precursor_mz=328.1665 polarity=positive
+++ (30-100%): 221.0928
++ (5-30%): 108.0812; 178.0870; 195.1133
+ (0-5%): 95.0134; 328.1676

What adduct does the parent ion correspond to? [M+H]+
Candidate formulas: C9H23FN7O3P (+2.5 ppm), C18H21N3O3 (+2.8 ppm), C10H25N5O5S (+4.8 ppm); 35 CHNOPSFCl formulas within 10 ppm
Candidate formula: C18H21N3O3
Rings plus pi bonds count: 10
Name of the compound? 1-[1-(furan-2-carbonyl)piperidin-4-yl]-3-(3-methylphenyl)urea
What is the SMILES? O=C(c1ccco1)N1CCC(NC(=O)Nc2cccc(C)c2)CC1
Which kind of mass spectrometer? Bruker timsTOF Pro 2
CE: 20 eV
Collision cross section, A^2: 178.3
